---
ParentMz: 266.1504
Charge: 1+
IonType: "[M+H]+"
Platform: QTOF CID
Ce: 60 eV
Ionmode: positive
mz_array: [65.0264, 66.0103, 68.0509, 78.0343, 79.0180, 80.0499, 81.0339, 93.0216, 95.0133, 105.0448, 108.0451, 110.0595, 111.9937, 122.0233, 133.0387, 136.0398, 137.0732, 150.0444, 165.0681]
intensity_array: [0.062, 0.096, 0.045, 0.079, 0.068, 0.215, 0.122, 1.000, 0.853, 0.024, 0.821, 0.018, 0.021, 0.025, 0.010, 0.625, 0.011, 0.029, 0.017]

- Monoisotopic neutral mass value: 265.1426
- formula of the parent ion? C13H20N3O3+
- What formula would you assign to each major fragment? 136.0398 C7H6NO2+; 108.0451 C6H6NO+; 93.0216 C5H3NO+; 81.0339 C5H5O+; 80.0499 C5H6N+; 79.0180 C5H3O+; 78.0343 C5H4N+; 65.0264 C4H3N+
- What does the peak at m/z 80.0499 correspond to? C5H6N+
- Product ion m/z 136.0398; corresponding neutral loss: C6H14N2O
- Neutral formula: C13H19N3O3
- double_bond_equivalents: 6
- Functional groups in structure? amide; methoxy; pyridine
- In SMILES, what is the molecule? CCCNC(=O)CCNC(=O)c1ccc(OC)nc1
- Any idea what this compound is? 3-[(6-methoxypyridin-3-yl)formamido]-N-propylpropanamide
